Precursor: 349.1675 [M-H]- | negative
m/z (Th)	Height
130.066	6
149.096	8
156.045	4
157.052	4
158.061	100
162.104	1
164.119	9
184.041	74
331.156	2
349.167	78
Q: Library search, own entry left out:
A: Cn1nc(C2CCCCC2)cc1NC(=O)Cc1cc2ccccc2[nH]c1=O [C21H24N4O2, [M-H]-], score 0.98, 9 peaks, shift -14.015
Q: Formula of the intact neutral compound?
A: C20H22N4O2
Q: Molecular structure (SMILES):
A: Cn1nc(C2CCCC2)cc1NC(=O)Cc1cc2ccccc2[nH]c1=O
Q: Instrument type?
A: Bruker timsTOF Pro 2
Q: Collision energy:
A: stepped 20/40/60 eV
Q: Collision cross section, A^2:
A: 206.2
